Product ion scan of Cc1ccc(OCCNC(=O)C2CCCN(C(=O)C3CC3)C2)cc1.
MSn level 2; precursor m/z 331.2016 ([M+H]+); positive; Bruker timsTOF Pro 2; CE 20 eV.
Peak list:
84.0813 / 3 "C5H10N+"
112.0763 / 6 "C6H10NO+"
152.1074 / 14 "C9H14NO+"
180.1022 / 55 "C10H14NO2+"
223.1449 / 12 "C12H19N2O2+"
245.1652 / 6 "C15H21N2O+"
263.1759 / 24 "C15H23N2O2+"
313.1921 / 12 "C19H25N2O2+"
331.2022 / 100 "C19H27N2O3+"
CCS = 181.1
